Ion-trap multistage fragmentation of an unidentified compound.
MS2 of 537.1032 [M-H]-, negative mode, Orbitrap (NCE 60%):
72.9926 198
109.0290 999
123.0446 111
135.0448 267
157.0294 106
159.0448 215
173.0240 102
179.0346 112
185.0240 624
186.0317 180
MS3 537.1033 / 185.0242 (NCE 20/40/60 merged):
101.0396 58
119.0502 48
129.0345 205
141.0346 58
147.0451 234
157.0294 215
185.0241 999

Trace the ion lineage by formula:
C27H21O12-, minus C16H16O9 gives C11H5O3-
formula: C27H22O12
np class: Shikimates and Phenylpropanoids > Lignans
smiles: O=C(C=Cc1ccc(O)c2c1C(C(=O)O)C(c1ccc(O)c(O)c1)O2)OC(Cc1ccc(O)c(O)c1)C(=O)O
name: Lithospermic acid
main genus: Salvia
